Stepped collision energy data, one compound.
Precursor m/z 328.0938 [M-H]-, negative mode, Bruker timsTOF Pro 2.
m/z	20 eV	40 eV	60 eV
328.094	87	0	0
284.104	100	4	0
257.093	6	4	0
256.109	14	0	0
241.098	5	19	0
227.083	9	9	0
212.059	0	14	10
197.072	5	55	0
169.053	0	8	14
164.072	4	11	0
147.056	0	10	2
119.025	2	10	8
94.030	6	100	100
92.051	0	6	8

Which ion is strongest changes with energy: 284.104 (C15H14N3O3-) at the low end, 94.030 (C5H4NO-) at the high end.
Assign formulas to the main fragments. 284.104 C15H14N3O3-; 256.109 C14H14N3O2-; 197.072 C12H9N2O-; 164.072 C9H10NO2-; 147.056 C8H7N2O-; 119.025 C6H3N2O-; 94.030 C5H4NO-. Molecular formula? C16H15N3O5. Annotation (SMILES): COc1ccnc(C(=O)Nc2ccc(C(=O)NCC(=O)O)cc2)c1. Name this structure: 2-{[4-(4-methoxypyridine-2-amido)phenyl]formamido}acetic acid.
